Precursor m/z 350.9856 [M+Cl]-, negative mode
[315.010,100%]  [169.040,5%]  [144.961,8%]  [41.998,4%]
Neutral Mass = 316.0170
Formula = C16H10Cl2N2O
Fragments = 169.040 C10H5N2O-, 144.961 C6H3Cl2-, 41.998 CNO-
Smiles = O=C(Nc1cnc2ccccc2c1)c1ccc(Cl)c(Cl)c1
Instrument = Orbitrap ID-X
Collision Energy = merged NCE 15/20/60
